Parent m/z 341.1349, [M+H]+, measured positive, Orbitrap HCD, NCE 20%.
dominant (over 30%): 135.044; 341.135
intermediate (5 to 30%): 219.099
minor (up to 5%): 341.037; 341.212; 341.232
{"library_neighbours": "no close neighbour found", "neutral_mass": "340.1284", "formula": "C16H16N6O3", "precursor_ion": "C16H17N6O3+", "fragments": "219.099 C9H11N6O+; 135.044 C8H7O2+", "smiles": "OCCNc1nc(NCc2ccc3c(c2)OCO3)nc2nccnc12"}
